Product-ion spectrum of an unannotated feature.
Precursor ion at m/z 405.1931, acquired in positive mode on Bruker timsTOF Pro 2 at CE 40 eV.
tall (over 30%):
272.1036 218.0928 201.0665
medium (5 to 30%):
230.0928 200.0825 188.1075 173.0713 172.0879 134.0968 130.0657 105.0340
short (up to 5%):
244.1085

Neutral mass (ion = [M+H]+): 405.1931 - 1.0073 = 404.1858 Da.
A 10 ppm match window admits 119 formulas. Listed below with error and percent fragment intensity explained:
C18H27F3N4OS +0.1 ppm, 91%
C20H25FN4O4 -0.4 ppm, 100%
C16H24N10OS +0.7 ppm, 100%
C23H24N4O3 +2.4 ppm, 100%
C13H22F2N10O3 +3.4 ppm, 100%
Equal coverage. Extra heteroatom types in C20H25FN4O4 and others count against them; C23H24N4O3 stands (+2.4 ppm, RDBE 14).
Fragment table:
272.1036 C14H14N3O3+, loss of C9H11N
218.0928 C11H12N3O2+, loss of C12H13NO
201.0665 C11H9N2O2+, loss of C12H16N2O
200.0825 C11H10N3O+, loss of C12H15NO2
134.0968 C9H12N+, loss of C14H13N3O3
Fragment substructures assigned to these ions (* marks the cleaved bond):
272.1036 *C(=O)CCNC(=O)CCc1nnc(-c2ccccc2)o1
218.0928 *NC(=O)CCc1nnc(-c2ccccc2)o1
201.0665 *C(=O)CCc1nnc(-c2ccccc2)o1
134.0968 *N1CCCc2ccccc21
Conclusion: N-[3-oxo-3-(1,2,3,4-tetrahydroquinolin-1-yl)propyl]-3-(5-phenyl-1,3,4-oxadiazol-2-yl)propanamide, C23H24N4O3, O=C(CCc1nnc(-c2ccccc2)o1)NCCC(=O)N1CCCc2ccccc21.
